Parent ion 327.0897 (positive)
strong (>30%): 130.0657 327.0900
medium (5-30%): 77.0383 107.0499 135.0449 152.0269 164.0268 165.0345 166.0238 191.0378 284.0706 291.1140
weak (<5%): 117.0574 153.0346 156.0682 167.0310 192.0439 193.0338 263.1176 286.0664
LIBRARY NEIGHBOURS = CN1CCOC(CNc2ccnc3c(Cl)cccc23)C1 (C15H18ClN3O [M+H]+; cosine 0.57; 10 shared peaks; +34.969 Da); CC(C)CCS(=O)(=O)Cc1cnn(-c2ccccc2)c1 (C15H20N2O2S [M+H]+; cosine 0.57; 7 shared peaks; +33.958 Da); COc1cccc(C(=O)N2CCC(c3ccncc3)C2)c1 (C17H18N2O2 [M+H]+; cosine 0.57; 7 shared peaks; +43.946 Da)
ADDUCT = [M+H-H2O]+
CANDIDATE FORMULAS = C18H17ClN2O3 (+0.6 ppm), C14H15F3N4OS (+3.3 ppm), C12H21FO8S (-3.3 ppm), C13H26Cl2N2S2 (+4.5 ppm); 92 CHNOPSFCl formulas within 10 ppm
FORMULA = C18H17ClN2O3
NEUTRAL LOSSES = ClH (hydrogen chloride) to 291.1140
GROUPS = alcohol; methoxy; aniline nitrogen; benzene ring; aryl chloride
SMILES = c1cc(Cl)c(NCc2ncc(-c3cccc(OC)c3)o2)cc1CO
INSTRUMENT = Bruker timsTOF Pro 2
COLLISION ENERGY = 20/40/60 eV combined
CCS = 177.2
